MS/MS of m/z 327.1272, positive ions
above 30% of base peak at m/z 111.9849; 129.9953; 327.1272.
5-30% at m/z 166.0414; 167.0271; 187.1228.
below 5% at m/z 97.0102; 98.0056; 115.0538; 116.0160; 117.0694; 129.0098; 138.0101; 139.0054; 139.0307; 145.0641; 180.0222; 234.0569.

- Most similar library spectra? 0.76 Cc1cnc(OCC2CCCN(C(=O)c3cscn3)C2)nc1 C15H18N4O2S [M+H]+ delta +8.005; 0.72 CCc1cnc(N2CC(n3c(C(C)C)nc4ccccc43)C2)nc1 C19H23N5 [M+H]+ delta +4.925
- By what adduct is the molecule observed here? [M+H]+
- Formula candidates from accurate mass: C13H23FO6S (0.0 ppm), C17H18N4OS (-0.6 ppm), C17H24ClO2P (-1.0 ppm), C11H21Cl2FN6 (+3.2 ppm); 26 CHNOPSFCl formulas within 5 ppm
- What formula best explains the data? C17H18N4OS
- Elucidated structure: CC(C)c1nc2ccccc2n1C1CN(C(=O)c2cscn2)C1
- Instrument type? Orbitrap ID-X
- Which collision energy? NCE 20/45/60 merged
